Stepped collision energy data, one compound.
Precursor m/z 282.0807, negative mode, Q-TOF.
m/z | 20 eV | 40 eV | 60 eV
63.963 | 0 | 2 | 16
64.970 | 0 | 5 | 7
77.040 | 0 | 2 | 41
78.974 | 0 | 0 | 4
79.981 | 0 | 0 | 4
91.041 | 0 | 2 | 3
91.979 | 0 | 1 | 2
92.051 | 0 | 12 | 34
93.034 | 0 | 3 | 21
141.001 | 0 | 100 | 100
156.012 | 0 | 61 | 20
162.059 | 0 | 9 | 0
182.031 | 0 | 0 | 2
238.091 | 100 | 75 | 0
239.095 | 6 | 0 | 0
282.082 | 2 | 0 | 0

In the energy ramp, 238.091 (C12H16NO2S-) starts as the base peak and 141.001 (C6H5O2S-) ends as it.
1. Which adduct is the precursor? [M-H]-
2. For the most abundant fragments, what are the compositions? 238.091 C12H16NO2S-; 156.012 C6H6NO2S-; 141.001 C6H5O2S-; 93.034 C6H5O-; 92.051 C6H6N-; 77.040 C6H5-; 63.963 O2S-
3. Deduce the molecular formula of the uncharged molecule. C13H17NO4S
4. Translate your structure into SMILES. O=C(O)CC1CCCCN1S(=O)(=O)c1ccccc1
